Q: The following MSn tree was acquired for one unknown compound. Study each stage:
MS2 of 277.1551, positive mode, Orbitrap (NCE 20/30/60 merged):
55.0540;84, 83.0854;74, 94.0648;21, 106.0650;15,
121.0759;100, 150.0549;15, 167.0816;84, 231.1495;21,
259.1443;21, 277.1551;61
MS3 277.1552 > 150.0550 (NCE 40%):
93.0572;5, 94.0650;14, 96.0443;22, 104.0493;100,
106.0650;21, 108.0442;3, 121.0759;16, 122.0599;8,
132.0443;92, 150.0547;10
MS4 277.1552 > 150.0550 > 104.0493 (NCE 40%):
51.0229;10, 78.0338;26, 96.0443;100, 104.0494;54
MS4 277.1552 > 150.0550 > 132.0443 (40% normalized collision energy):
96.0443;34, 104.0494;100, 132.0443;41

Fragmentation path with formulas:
C15H21N2O3+ -(C7H13NO)-> C8H8NO2+ -(CH2O2)-> C7H6N+
C15H21N2O3+ -(C7H13NO)-> C8H8NO2+ -(H2O)-> C8H6NO+
1. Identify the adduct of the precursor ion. [M+H]+
2. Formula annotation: C15H20N2O3
3. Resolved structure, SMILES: C1CCCCC1C(=O)NC(Cc1ccccn1)C(=O)O
